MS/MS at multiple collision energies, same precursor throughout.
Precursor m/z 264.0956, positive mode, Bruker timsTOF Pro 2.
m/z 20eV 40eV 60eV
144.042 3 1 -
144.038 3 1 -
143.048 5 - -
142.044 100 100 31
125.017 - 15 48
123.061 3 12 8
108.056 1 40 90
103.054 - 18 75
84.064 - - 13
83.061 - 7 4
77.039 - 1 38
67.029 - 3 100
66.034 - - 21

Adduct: [M+H]+
Fragments: 142.044 C5H8N3S+; 125.017 C5H5N2S+; 123.061 C8H8F+; 108.056 C5H6N3+; 103.054 C8H7+; 77.039 C6H5+
Formula: C13H14FN3S
Smiles: Cc1cc(N)nc(SC(C)c2ccc(F)cc2)n1
